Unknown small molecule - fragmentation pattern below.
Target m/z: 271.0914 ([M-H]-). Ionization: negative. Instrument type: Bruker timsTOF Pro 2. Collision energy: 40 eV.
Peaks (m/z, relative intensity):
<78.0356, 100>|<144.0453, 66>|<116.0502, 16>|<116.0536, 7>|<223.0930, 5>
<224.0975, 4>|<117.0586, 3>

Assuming [M-H]-, what neutral mass results? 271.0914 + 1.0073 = 272.0987 Da.
32 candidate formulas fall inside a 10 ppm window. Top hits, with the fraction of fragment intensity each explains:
C15H16N2OS +1.3 ppm, 100%
C12H17FN2O2S -2.9 ppm, 100%
C10H11F3N6 -3.9 ppm, 95%
C12H14F2N2O3 +5.2 ppm, 97%
Equal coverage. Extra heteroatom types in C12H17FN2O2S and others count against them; C15H16N2OS stands (+1.3 ppm, RDBE 9).
Interpreting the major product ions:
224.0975 C14H12N2O-, loss of CH3S
144.0453 C9H6NO-, loss of C6H9NS
117.0586 C8H7N-, loss of C7H8NOS
116.0502 C8H6N-, loss of C7H9NOS
78.0356 C5H4N-, loss of C10H11NOS
Identified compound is N-({3-[(methylsulfanyl)methyl]phenyl}methyl)pyridine-4-carboxamide; C15H16N2OS; CSCc1cccc(CNC(=O)c2ccncc2)c1
